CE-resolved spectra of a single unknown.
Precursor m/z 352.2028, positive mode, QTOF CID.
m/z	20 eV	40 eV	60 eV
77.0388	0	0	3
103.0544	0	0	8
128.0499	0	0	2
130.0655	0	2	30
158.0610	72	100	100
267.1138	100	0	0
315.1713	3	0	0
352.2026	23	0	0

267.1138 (C16H15N2O2+) is most intense at low collision energy but is overtaken by 158.0610 (C10H8NO+) at high collision energy.
{"adduct": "[M+H]+", "fragments": "267.1138 C16H15N2O2+; 158.0610 C10H8NO+; 130.0655 C9H8N+", "formula": "C21H25N3O2", "smiles": "Cn1cc(C(=O)NCC(c2ccco2)N2CCCCC2)c2ccccc21", "name": "N-[2-(furan-2-yl)-2-(piperidin-1-yl)ethyl]-1-methyl-1H-indole-3-carboxamide"}
